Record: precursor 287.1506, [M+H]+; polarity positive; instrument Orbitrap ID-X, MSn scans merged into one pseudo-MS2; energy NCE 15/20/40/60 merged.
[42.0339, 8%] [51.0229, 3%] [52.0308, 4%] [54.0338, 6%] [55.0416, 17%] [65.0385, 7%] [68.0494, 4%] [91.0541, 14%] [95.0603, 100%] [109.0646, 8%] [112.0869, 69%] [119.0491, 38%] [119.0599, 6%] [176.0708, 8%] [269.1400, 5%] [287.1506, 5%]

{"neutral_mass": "286.1430", "candidate_formulas": "C7H20ClFN8O (+0.2 ppm), C15H18N4O2 (+1.2 ppm), C12H19FN4O3 (-2.8 ppm), C10H19ClN8 (+4.2 ppm), C13H23N2O3P (-4.6 ppm); 11 CHNOPSFCl formulas within 5 ppm", "formula": "C15H18N4O2", "smiles": "O=C(CNC(=O)c1ccc(C)cc1)NCc1ccn(C)n1"}
